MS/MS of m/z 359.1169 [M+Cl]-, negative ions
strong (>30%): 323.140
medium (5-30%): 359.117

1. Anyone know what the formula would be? C19H20N2O3
2. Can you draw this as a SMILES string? COc1cccc(C(CNC(=O)c2cc3ccccc3[nH]2)OC)c1
3. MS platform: Orbitrap ID-X
4. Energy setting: 15% (normalized)
